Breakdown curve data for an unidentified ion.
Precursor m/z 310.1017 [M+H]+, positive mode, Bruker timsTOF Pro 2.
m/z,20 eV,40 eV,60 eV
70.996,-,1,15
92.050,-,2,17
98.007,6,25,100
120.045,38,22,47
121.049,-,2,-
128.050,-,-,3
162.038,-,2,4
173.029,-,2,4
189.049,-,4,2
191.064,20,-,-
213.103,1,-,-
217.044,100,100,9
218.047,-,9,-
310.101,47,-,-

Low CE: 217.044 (C11H9N2OS+) most intense. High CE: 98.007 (C4H4NS+) most intense.
Which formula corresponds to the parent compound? C17H15N3OS. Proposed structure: c1ccccc1NC(=O)c1ccc(NCc2cscn2)cc1.
